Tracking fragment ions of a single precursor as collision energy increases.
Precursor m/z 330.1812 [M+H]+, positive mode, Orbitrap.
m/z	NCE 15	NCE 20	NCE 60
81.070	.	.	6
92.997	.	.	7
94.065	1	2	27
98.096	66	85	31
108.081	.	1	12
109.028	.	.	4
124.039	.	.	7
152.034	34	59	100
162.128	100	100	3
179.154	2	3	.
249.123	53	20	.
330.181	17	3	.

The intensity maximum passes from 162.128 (C11H16N+) at low energy to 152.034 (C7H6NO3+) at high energy.
Major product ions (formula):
249.123 C13H17N2O3+, 162.128 C11H16N+, 152.034 C7H6NO3+, 108.081 C7H10N+, 98.096 C6H12N+, 94.065 C6H8N+
From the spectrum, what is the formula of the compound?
C18H23N3O3
Identify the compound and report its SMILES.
COc1cc(=O)[nH]cc1C(=O)N1CCCCCC1c1cccn1C
